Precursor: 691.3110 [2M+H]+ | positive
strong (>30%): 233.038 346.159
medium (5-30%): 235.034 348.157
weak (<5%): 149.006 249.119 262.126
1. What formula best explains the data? C18H23N3O2S
2. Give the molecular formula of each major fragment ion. 149.006 C8H5OS+
3. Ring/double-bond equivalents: 9
4. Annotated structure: n1oc(CSc2ccc(C(=O)N3CCCC3C(C)C)cc2)nc1C
5. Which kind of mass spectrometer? Bruker timsTOF Pro 2
6. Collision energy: 60 eV
7. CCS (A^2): 254.7
